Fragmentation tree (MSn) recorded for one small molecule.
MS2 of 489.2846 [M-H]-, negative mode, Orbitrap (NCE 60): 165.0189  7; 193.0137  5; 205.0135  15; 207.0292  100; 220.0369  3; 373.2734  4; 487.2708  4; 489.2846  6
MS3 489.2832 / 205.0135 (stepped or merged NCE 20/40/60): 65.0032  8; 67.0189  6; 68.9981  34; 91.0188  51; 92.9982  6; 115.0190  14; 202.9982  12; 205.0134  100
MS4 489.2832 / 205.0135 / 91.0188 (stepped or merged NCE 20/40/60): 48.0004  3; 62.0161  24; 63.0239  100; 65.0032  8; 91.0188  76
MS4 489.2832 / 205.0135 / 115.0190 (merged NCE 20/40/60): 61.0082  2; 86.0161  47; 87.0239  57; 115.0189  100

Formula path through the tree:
C28H41O7-, minus C18H36O2 gives C10H5O5-
{"formula": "C28H42O7", "class": "Lipids and lipid-like molecules > Prenol lipids > Sesquiterpenoids", "smiles": "CC(C)CC(c1c(O)c(C=O)c(O)c(C=O)c1O)C1CCC(C)(O)C2CC(C(C)(C)O)CCC12C", "name": "Macrocarpal J", "main_genus": "Eucalyptus"}
